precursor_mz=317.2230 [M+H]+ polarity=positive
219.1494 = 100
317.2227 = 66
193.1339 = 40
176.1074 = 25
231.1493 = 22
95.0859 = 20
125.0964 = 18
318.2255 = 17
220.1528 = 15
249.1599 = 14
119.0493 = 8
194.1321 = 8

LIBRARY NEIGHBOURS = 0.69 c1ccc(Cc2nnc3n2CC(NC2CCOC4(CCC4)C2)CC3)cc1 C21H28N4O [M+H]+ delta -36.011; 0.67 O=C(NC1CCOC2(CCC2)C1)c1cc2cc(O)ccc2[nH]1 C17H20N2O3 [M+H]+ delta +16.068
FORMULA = C19H28N2O2
FRAGMENTS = 231.1493 C14H19N2O+, 219.1494 C13H19N2O+, 193.1339 C11H17N2O+, 176.1074 C11H14NO+, 95.0859 C7H11+
GROUPS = amide, secondary amine, benzene ring
SMILES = C12(CCC1)CC(NCc1cccc(C(=O)NCCC)c1)CCO2
NAME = 3-[({5-oxaspiro[3.5]nonan-8-yl}amino)methyl]-N-propylbenzamide
INSTRUMENT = Bruker timsTOF Pro 2
COLLISION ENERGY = 20 eV
CCS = 188.9
